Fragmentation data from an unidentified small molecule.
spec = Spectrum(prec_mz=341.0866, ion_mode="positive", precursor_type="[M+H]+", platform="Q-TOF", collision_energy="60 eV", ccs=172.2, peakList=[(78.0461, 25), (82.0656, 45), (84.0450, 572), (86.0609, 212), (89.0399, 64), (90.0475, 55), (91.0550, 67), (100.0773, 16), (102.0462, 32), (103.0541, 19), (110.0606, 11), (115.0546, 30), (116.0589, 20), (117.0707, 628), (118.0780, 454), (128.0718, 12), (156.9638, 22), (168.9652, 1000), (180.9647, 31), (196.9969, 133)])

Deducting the [M+H]+ adduct from the precursor gives 341.0866 - 1.0073 = 340.0793 Da.
Allowing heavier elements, C15H21BrN2O2 fits at +2.0 ppm (RDBE 6).
Interpreting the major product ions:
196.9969 C9H10Br+, loss of C6H12N2O2
118.0780 C9H10+, loss of C6H12BrN2O2
117.0707 C9H9+, loss of C6H13BrN2O2
86.0609 C4H8NO+, loss of C11H14BrNO
84.0450 C4H6NO+, loss of C11H16BrNO
Likely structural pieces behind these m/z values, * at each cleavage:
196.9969 *C(C)(C)c1ccc(Br)cc1
118.0780 *c1ccc(C(*)(C)C)cc1
117.0707 *c1ccc(C(*)(C)C)cc1
86.0609 *C1CNCCO1
This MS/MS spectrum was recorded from CC(C)(NC(=O)CC1CNCCO1)c1ccc(Br)cc1, which has the formula C15H21BrN2O2.
